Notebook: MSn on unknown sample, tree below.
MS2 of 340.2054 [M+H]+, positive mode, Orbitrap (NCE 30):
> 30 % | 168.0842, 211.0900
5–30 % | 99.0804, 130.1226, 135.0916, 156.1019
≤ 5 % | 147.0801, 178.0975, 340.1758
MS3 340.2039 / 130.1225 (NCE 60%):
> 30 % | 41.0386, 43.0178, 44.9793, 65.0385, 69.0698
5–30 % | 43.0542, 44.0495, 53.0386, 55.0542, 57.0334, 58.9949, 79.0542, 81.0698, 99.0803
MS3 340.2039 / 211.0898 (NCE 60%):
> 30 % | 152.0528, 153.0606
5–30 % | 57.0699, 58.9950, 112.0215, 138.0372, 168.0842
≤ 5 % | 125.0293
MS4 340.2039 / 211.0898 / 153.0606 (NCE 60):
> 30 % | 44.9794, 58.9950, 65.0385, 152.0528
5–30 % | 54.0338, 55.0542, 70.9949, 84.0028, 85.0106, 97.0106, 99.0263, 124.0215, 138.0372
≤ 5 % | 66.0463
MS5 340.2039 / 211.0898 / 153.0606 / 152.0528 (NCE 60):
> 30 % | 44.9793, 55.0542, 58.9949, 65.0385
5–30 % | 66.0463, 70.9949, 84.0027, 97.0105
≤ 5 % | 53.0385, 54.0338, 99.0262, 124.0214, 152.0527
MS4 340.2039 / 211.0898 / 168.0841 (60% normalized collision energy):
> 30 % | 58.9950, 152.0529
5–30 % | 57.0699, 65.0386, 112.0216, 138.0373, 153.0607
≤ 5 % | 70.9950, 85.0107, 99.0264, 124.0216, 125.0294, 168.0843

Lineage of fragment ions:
C17H30N3O2S+, minus C10H14N2OS gives C7H16NO+
C17H30N3O2S+, minus C7H15NO gives C10H15N2OS+, minus C2H4NO gives C8H11NS+, minus H gives C8H10NS+
C17H30N3O2S+, minus C7H15NO gives C10H15N2OS+, minus CHNO gives C9H14NS+
{"formula": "C17H29N3O2S", "smiles": "CC(NC(=O)N(C)CC1CCOCC1)c1nc(C(C)(C)C)cs1"}
